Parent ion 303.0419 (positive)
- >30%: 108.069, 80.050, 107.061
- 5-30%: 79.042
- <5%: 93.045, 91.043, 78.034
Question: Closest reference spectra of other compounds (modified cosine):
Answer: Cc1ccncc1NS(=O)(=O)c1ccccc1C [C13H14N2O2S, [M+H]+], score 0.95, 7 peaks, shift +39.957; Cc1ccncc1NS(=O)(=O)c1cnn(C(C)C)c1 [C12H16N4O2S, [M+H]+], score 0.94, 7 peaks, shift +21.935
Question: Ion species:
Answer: [M+H]+
Question: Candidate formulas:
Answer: C12H9F3N2O2S (+3.1 ppm), C13H12ClFO5 (-3.7 ppm), C12H7ClN6O2 (+9.0 ppm); 70 CHNOPSFCl formulas within 10 ppm
Question: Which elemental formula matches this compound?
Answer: C12H9F3N2O2S
Question: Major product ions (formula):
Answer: 108.069 C6H8N2+; 93.045 C5H5N2+
Question: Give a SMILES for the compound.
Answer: Cc1ccncc1NS(=O)(=O)c1cc(F)c(F)c(F)c1
Question: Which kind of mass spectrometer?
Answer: Bruker timsTOF Pro 2
Question: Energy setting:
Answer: 60 eV
Question: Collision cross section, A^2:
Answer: 162.8
